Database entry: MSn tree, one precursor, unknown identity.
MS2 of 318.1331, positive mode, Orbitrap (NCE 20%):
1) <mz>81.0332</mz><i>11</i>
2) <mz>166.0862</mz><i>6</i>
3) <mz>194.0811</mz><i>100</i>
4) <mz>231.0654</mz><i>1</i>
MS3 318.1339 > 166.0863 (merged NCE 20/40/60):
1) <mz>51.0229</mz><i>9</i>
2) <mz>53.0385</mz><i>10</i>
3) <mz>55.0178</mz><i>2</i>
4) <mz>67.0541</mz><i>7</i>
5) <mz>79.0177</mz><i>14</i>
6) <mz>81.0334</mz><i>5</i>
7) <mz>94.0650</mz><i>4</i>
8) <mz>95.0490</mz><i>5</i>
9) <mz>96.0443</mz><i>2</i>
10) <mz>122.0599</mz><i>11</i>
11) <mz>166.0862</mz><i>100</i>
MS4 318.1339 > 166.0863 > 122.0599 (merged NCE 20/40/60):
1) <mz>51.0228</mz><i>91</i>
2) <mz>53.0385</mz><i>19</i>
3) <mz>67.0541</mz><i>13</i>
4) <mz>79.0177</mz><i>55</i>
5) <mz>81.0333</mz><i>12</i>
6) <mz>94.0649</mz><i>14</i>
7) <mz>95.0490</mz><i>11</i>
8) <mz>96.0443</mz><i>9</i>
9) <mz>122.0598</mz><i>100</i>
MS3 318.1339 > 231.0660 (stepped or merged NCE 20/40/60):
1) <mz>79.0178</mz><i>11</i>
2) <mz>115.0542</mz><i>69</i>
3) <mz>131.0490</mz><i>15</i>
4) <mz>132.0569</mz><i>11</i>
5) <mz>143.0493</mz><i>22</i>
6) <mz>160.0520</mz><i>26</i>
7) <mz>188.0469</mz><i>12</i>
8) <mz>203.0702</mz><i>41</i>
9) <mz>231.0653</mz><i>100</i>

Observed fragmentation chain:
C17H20NO5+ -(C8H8O3)-> C9H12NO2+ -(C2H4O)-> C7H8NO+
C17H20NO5+ -(C4H9NO)-> C13H11O4+
ADDUCT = [M+H]+
FORMULA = C17H19NO5
SMILES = COc1ccccc1OCc1ccc(C(=O)N2CCOCC2)o1
NAME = 4-{5-[(2-methoxyphenoxy)methyl]-2-furoyl}morpholine
